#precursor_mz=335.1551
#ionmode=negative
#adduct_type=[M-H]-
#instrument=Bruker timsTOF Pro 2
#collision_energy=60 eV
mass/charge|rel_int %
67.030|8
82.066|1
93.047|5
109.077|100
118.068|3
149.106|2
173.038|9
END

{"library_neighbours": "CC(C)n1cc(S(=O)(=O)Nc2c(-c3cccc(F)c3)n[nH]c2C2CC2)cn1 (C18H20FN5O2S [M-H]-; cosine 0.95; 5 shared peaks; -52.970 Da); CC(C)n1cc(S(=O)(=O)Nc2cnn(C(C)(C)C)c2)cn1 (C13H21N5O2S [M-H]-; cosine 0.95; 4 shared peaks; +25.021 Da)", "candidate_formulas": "C16H24N4O2S (+1.1 ppm), C14H29N2O3PS (-3.8 ppm), C9H21FN10OS (+5.7 ppm), C17H25N2O3P (+6.2 ppm), C23H25Cl (-6.3 ppm); 42 CHNOPSFCl formulas within 10 ppm", "formula": "C16H24N4O2S", "smiles": "Cc1ccc(CN(C)C)cc1NS(=O)(=O)c1cnn(C(C)C)c1"}
